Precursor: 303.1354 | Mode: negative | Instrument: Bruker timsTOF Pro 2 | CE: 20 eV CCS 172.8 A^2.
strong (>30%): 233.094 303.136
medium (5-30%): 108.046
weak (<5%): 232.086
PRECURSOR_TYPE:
[M-H]-
Which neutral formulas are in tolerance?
C16H20N2O4 (+1.2 ppm), C14H22F2N2OS (+1.9 ppm), C19H19F3 (-4.0 ppm), C16H23ClF2O (+7.0 ppm); 29 CHNOPSFCl formulas within 10 ppm
What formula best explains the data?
C16H20N2O4
PRECURSOR_FORMULA:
C16H19N2O4-
Which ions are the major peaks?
233.094 C12H13N2O3-; 108.046 C6H6NO-
SMILES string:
O(c1ccccc1NC(=O)C1CCNC(=O)C1)C1CCOC1
Name:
2-oxo-N-[2-(oxolan-3-yloxy)phenyl]piperidine-4-carboxamide
